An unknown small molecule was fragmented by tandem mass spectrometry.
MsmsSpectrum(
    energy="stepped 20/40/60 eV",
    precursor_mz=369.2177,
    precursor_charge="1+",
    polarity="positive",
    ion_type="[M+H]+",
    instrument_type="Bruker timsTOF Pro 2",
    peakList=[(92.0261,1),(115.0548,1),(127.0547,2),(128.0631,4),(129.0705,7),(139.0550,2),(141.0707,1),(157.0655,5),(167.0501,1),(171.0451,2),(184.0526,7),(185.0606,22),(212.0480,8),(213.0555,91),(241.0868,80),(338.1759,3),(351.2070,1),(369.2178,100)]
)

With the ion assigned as [M+H]+, the free molecule has mass 369.2177 - 1.0073 = 368.2104.
Candidates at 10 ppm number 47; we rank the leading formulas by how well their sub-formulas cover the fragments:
C22H28N2O3 +1.2 ppm, 100%
C15H28N8OS -0.7 ppm, 98%
C17H29ClN6O +3.5 ppm, 92%
Fragment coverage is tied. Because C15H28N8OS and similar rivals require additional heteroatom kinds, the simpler C22H28N2O3 is chosen (+1.2 ppm; RDBE 10).
Product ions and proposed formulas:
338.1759 C21H24NO3+, loss of methylamine (CH5N)
241.0868 C15H13O3+, loss of C7H16N2
213.0555 C13H9O3+, loss of C9H20N2
185.0606 C12H9O2+, loss of C10H20N2O
184.0526 C12H8O2+, loss of C10H21N2O
157.0655 C11H9O+, loss of C11H20N2O2
The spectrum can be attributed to ({1-[2-(2-ethoxyphenoxy)benzoyl]piperidin-3-yl}methyl)(methyl)amine, C22H28N2O3, CCOc1ccccc1Oc1ccccc1C(=O)N1CCCC(CNC)C1.
